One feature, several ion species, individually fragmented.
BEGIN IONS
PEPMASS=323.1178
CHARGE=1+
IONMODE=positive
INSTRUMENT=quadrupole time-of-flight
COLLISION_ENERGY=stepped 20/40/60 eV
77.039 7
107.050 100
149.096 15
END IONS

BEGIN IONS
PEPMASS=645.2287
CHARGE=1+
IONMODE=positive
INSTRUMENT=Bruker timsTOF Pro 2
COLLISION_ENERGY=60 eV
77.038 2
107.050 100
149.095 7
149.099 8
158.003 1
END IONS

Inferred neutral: 322.1105 from 323.1178 as [M+H]+; 322.1107 from 645.2287 as [2M+H]+
formula	C14H18N4O3S
fragments	from the [M+H]+ precursor, 149.096 C10H13O+, 107.050 C7H7O+, 77.039 C6H5+
smiles	c1cc(CNC(=O)CSc2n[nH]c(=O)[nH]2)ccc1OC(C)C
